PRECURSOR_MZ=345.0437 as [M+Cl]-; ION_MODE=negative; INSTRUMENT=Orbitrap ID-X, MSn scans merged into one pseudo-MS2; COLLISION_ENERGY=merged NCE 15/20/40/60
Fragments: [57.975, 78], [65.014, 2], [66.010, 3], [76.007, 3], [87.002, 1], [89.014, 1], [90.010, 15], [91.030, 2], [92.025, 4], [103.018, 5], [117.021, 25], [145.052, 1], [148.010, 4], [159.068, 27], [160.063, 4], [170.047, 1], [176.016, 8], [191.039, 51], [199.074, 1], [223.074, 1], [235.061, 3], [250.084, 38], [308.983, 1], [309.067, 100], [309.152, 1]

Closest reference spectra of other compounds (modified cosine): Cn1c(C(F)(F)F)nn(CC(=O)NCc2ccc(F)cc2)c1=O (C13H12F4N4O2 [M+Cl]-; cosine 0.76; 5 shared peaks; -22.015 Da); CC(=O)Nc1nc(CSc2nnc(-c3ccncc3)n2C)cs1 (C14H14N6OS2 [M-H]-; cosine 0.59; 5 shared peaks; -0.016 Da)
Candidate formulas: C7H17F2N2O7P (+0.5 ppm), C13H20Cl2O4 (+1.4 ppm), C13H10N8S (-2.0 ppm), C11H16ClFN2O5 (+3.6 ppm), C15H10F4N2O (+4.4 ppm); 33 CHNOPSFCl formulas within 5 ppm
Which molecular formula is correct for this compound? C13H10N8S
Annotate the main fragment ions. 309.067 C13H9N8S-, 191.039 C8H7N4S-, 159.068 C8H7N4-
Connectivity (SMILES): Cn1c(Sc2ncc(C#N)c(N)n2)nnc1-c1ccncc1
